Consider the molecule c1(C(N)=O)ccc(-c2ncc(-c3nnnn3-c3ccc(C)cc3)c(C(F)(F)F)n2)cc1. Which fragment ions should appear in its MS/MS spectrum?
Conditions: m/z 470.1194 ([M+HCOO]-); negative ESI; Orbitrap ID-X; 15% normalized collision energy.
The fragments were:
+++ [over 30%]:
44.998
++ [5 to 30%]:
424.113,426.129
+ [up to 5%]:
131.061,328.119
